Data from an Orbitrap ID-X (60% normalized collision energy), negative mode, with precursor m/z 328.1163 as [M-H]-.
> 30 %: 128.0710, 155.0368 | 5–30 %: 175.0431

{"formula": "C16H18F3NO3", "fragments": "128.0710 C6H10NO2-", "smiles": "FC(F)(F)C(CC(=O)N1CCCC(C(=O)O)C1)c1ccccc1"}
